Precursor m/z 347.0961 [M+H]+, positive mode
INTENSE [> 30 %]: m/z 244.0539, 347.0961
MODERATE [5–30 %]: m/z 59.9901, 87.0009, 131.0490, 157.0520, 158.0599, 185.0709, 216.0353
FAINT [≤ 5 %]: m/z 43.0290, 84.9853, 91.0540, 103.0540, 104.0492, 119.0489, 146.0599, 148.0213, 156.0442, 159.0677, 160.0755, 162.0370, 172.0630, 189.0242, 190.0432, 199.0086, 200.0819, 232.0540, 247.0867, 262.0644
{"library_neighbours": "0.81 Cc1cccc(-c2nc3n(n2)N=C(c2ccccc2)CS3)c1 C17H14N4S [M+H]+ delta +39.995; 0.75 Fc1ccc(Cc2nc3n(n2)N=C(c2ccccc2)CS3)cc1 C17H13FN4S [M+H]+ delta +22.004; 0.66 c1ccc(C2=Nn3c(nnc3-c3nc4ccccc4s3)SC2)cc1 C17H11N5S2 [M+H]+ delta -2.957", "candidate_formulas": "C19H14N4OS (0.0 ppm), C12H11FN10S (+4.4 ppm), C17H19N2O2PS (-4.8 ppm); 52 CHNOPSFCl formulas within 5 ppm", "formula": "C19H14N4OS", "precursor_ion": "C19H15N4OS+", "smiles": "Cc1c(-c2nnc3n2N=C(c2ccccc2)CS3)oc2ccccc12", "instrument": "Orbitrap ID-X", "collision_energy": "merged NCE 20/30/60"}
